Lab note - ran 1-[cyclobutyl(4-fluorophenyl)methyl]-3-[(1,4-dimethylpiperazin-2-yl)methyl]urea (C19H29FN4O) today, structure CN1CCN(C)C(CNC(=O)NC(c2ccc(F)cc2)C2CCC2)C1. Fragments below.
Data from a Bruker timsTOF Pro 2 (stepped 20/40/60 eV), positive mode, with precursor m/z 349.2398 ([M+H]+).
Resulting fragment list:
|| m/z || Relative intensity || Annotation ||
|| 170.129 || 1000 || C8H16N3O+ ||
|| 349.241 || 486 || C19H30FN4O+ ||
|| 109.045 || 429 || C7H6F+ ||
|| 127.124 || 196 || C7H15N2+ ||
|| 144.150 || 184 || C7H18N3+ ||
|| 84.081 || 108 || C5H10N+ ||
|| 112.100 || 73 || C6H12N2+ ||
|| 82.065 || 55 || C5H8N+ ||
|| 125.108 || 54 || C7H13N2+ ||
|| 70.065 || 44 || C4H8N+ ||
|| 113.071 || 34 || C5H9N2O+ ||
|| 96.081 || 29 || C6H10N+ ||
|| 72.081 || 24 || C4H10N+ ||
|| 163.092 || 23 || C11H12F+ ||
|| 97.076 || 21 || C5H9N2+ ||
|| 83.029 || 21 ||  ||
